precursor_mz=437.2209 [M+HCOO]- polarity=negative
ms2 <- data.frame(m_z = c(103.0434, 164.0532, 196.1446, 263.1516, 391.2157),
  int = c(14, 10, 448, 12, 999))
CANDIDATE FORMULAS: C11H31F2N8O3P (+0.6 ppm), C20H29FN4O3 (+0.8 ppm), C22H32O6 (+7.2 ppm), C20H34F2O3S (+7.7 ppm), C12H30F2N6O6 (+8.2 ppm); 54 CHNOPSFCl formulas within 10 ppm
FORMULA: C20H29FN4O3
NEUTRAL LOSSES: CH2O2 (formic acid from the adduct) to 391.2157
SMILES: COc1ccc(CCNC(=O)N2CCN(C(=O)C3CCCN3C)CC2)cc1F
INSTRUMENT: Bruker timsTOF Pro 2
COLLISION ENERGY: 20 eV
CCS: 205.4
